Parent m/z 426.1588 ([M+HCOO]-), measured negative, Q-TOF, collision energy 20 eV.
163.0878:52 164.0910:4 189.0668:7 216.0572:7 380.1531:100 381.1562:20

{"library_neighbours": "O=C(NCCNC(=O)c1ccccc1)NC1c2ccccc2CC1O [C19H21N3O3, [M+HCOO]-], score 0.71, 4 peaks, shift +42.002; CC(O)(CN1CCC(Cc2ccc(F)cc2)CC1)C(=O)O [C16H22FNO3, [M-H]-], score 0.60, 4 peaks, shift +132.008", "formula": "C20H20FN5O2", "fragments": "380.1531 C20H19FN5O2-; 189.0668 C10H9N2O2-; 163.0878 C9H11N2O-", "rdbe": "13", "smiles": "O=C(NCCNC(=O)c1ccccc1)NCc1ccc(-n2ccnc2)c(F)c1"}
